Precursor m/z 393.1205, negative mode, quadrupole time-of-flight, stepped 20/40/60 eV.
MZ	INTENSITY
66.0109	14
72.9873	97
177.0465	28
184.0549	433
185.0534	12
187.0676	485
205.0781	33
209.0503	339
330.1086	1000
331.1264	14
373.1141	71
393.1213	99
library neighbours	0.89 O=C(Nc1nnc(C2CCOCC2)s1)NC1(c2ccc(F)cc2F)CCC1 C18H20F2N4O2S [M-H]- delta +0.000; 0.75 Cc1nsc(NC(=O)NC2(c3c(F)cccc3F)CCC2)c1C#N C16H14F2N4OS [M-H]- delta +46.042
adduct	[M-H]-
formula	C18H20F2N4O2S
neutral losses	FH (hydrogen fluoride) to 373.1141
smiles	O=C(Nc1nnc(C2CCOCC2)s1)NC1(c2c(F)cccc2F)CCC1
